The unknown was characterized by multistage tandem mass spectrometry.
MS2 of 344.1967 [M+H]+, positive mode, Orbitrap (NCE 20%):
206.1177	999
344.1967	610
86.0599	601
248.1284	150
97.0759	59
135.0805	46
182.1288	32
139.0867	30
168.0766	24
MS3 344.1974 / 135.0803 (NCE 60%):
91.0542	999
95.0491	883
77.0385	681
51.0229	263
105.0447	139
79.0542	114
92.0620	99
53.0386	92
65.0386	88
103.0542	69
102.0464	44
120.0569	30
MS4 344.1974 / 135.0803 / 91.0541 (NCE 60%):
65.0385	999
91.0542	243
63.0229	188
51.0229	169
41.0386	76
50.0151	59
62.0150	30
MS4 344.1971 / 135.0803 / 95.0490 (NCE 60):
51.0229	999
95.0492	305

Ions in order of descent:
C19H26N3O3+, minus C10H15N3O2 gives C9H11O+, minus C2H4O gives C7H7+
C19H26N3O3+, minus C10H15N3O2 gives C9H11O+, minus C3H4 gives C6H7O+
- From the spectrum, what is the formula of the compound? C19H25N3O3
- 2D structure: c1(OC)cc(CC(=O)N2CCOCC2c2c(C)n[nH]c2C)ccc1C
